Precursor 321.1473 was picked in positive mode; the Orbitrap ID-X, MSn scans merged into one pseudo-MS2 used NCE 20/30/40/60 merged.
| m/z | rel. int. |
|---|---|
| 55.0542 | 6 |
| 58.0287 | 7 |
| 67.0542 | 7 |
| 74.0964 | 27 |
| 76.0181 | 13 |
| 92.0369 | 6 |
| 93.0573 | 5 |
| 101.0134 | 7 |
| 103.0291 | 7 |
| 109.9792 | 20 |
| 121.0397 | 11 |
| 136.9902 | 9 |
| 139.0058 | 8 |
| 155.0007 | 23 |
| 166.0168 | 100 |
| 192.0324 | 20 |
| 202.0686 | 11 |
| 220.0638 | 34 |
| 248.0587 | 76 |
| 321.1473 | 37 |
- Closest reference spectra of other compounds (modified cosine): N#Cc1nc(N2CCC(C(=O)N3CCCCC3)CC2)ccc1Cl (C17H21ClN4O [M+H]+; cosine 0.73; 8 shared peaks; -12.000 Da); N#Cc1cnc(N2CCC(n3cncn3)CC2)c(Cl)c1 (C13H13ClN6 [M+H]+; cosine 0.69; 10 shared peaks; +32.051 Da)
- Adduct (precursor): [M+H]+
- Formula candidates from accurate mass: C15H21N4O2P (-0.6 ppm), C16H21ClN4O (-1.1 ppm), C13H21F5O3 (-3.3 ppm), C14H25O6P (+3.6 ppm), C17H16N6O (+4.6 ppm); 22 CHNOPSFCl formulas within 5 ppm
- Empirical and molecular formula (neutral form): C16H21ClN4O
- Output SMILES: CC(C)N(C)C(=O)C1CCN(c2ncc(C#N)cc2Cl)CC1
